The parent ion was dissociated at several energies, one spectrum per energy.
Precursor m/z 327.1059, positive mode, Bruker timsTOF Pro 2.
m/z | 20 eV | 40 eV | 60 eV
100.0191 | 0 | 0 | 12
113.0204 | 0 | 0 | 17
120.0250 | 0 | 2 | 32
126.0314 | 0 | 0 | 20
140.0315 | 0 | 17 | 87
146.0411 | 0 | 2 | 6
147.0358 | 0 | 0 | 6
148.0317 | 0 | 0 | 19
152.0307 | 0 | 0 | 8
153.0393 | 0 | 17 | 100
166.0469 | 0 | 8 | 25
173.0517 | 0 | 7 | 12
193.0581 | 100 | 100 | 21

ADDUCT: [M+H]+
FRAGMENTS: 193.0581 C10H7F2N2+; 113.0204 C6H3F2+
FORMULA: C17H12F2N4O
NAME: 1-{[1-(2,6-difluorophenyl)-1H-pyrazol-3-yl]methyl}-4-methyl-2-oxo-1,2-dihydropyridine-3-carbonitrile
SMILES: Cc1ccn(Cc2ccn(-c3c(F)cccc3F)n2)c(=O)c1C#N
